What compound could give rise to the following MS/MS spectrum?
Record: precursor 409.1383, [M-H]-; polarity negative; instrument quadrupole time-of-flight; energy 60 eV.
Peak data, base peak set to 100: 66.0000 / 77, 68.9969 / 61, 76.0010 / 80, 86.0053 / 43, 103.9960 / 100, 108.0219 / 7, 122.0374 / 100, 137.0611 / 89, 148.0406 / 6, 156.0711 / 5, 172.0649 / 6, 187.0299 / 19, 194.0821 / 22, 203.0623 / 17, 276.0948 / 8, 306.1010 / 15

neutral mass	410.1453
precursor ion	C20H20F3N2O4-
fragments	137.0611 C8H9O2-, 122.0374 C7H6O2-, 86.0053 C3HFNO-, 76.0010 C2F2N-, 68.9969 CF3-
formula	C20H21F3N2O4
rdbe	10
groups	amide, methoxy, benzene ring, trifluoromethyl
smiles	COc1cc(OC)cc(C(=O)N(C)Cc2ccc(C(=O)NCC(F)(F)F)cc2)c1
